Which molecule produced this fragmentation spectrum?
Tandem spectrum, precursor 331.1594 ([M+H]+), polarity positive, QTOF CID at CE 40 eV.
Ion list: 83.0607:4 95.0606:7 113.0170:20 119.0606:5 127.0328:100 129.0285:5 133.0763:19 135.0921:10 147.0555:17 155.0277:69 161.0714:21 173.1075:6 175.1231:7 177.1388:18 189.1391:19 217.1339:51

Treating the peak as [M+H]+ leaves a neutral of 331.1594 - 1.0073 = 330.1521 Da.
10 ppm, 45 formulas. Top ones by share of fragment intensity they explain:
C14H23FN4O2S -1.4 ppm, 99%
C17H22N4OS +2.1 ppm, 99%
C15H27N2O2PS -2.9 ppm, 99%
C14H26N4OS2 -8.1 ppm, 74%
Tie-break: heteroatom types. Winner C17H22N4OS (+2.1 ppm, RDBE 9); runner-up C14H23FN4O2S needs more element kinds.
Can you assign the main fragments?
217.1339 C13H17N2O+, loss of C4H6N2S
189.1391 C12H17N2+, loss of C5H6N2OS
177.1388 C11H17N2+, loss of C6H6N2OS
161.0714 C9H9N2O+, loss of C8H14N2S
155.0277 C6H7N2OS+, loss of C11H16N2
147.0555 C8H7N2O+, loss of C9H16N2S
133.0763 C8H9N2+, loss of C9H14N2OS
127.0328 C5H7N2S+, loss of C12H16N2O
113.0170 C4H5N2S+, loss of C13H18N2O
Taken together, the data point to N1(c2ccccc2NC(=O)CSc2nccn2C)CCCCC1 (C17H22N4OS).
